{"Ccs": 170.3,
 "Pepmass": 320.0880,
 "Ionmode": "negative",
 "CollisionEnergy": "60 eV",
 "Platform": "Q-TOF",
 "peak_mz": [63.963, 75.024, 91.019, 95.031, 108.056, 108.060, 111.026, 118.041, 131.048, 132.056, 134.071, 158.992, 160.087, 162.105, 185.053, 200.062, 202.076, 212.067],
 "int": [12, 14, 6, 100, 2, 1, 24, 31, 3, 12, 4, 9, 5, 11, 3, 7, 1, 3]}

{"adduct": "[M-H]-", "precursor_ion": "C15H15FN3O2S-", "fragments": "160.087 C9H10N3-; 158.992 C6H4FO2S-; 134.071 C7H8N3-; 132.056 C7H6N3-; 118.041 C6H4N3-; 95.031 C6H4F-; 75.024 C6H3-; 63.963 O2S-", "formula": "C15H16FN3O2S", "groups": "aniline nitrogen, sulfonamide, benzene ring, pyridine, pyrrolidine, aryl fluoride", "smiles": "O=S(=O)(Nc1cccnc1N1CCCC1)c1cccc(F)c1"}
